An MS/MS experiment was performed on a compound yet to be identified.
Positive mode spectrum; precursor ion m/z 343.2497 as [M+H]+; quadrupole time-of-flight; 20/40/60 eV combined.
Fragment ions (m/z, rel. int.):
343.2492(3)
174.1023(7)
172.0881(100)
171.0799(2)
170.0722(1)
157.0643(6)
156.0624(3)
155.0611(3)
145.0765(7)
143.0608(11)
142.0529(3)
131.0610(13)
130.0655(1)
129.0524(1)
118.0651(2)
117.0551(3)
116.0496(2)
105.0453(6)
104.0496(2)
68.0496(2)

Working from [M+H]+: M = 343.2497 - 1.0073 = 342.2424 Da.
15 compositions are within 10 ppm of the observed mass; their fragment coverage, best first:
C20H30N4O +1.3 ppm, 96%
C18H35N2O2P -3.5 ppm, 59%
C19H35ClN2O -4.0 ppm, 59%
Fragment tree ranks C20H30N4O first (+1.3 ppm, RDBE 8).
Product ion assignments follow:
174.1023 C10H12N3+, loss of C10H19NO
172.0881 C10H10N3+, loss of C10H21NO
155.0611 C10H7N2+, loss of C10H24N2O
145.0765 C9H9N2+, loss of C11H22N2O
143.0608 C9H7N2+, loss of C11H24N2O
131.0610 C8H7N2+, loss of C12H24N2O
105.0453 C6H5N2+, loss of C14H26N2O
Compound: CCC(CC)C1CC(NCc2cn(C)nc2-c2cccnc2)CCO1; Formula: C20H30N4O
